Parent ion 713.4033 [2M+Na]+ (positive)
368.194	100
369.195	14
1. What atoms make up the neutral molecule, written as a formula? C19H27N3O3
2. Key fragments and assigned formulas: 368.194 C19H27N3NaO3+
3. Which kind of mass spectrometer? Bruker timsTOF Pro 2
4. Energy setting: 40 eV
5. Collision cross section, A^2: 278.3
